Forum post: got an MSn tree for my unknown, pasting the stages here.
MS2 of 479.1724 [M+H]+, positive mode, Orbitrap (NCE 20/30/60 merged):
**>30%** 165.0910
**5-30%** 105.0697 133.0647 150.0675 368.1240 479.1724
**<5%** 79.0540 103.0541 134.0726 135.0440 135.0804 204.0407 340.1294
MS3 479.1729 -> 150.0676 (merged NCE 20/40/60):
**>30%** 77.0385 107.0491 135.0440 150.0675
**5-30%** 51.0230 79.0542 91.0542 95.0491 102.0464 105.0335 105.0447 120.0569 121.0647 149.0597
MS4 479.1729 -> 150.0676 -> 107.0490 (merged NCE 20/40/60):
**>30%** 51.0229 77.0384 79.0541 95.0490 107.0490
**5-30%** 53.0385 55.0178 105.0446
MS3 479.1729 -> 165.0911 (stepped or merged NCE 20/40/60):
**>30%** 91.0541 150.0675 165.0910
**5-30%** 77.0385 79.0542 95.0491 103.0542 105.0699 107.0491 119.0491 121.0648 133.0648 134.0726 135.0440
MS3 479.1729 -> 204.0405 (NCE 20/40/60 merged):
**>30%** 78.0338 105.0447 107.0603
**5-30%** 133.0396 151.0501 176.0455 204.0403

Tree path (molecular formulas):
C25H24FN4O5+ -(C15H11FN4O3)-> C10H13O2+
C25H24FN4O5+ -(C16H18FNO2)-> C9H6N3O3+
Give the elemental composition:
C25H23FN4O5
SMILES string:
COc1ccc(CCn2c(=O)c3ncccc3n(CC(=O)Nc3ccc(F)cc3)c2=O)cc1OC
